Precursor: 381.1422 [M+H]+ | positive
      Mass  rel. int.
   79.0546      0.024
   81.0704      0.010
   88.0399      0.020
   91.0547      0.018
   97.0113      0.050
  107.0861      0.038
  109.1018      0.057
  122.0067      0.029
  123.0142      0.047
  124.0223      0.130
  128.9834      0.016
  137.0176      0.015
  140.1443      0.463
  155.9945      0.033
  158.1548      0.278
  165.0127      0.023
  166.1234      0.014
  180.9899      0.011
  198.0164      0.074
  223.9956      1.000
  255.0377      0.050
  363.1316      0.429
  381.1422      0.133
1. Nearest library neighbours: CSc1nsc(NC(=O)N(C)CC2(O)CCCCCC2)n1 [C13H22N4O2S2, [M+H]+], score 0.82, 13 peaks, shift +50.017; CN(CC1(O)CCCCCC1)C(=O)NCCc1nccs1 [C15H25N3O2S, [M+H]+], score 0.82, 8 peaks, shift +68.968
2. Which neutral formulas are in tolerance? C17H24N4O2S2 (+2.3 ppm), C16H26ClFN2O3S (+3.3 ppm), C11H27Cl2FN6OS (+5.5 ppm), C12H22FN6O5P (-6.3 ppm), C17H27ClFO4P (+7.8 ppm); 125 CHNOPSFCl formulas within 10 ppm
3. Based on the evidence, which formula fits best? C17H24N4O2S2
4. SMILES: CN(CC1(O)CCCCCC1)C(=O)Nc1nc(-c2sccc2C)ns1
5. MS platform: Bruker timsTOF Pro 2
6. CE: stepped 20/40/60 eV
7. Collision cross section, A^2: 193.7
